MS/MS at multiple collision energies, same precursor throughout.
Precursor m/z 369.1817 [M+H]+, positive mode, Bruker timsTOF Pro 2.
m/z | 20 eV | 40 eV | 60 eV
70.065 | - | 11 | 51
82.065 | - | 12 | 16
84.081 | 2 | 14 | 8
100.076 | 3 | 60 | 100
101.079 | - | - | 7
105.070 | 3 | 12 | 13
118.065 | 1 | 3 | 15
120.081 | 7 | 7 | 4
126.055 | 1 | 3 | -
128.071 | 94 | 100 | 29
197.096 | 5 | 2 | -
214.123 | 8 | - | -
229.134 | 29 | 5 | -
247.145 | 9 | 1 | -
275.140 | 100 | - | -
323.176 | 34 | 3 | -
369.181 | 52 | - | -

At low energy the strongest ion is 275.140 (C15H19N2O3+), but at high energy 100.076 (C5H10NO+) outgrows it.
Q: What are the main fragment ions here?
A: 323.176 C20H23N2O2+, 275.140 C15H19N2O3+, 229.134 C14H17N2O+, 128.071 C6H10NO2+, 118.065 C8H8N+, 105.070 C8H9+, 100.076 C5H10NO+, 84.081 C5H10N+
Q: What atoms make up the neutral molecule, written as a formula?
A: C21H24N2O4
Q: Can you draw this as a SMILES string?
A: N1(CC(=O)NCc2ccccc2COc2ccccc2)CCCC1C(=O)O
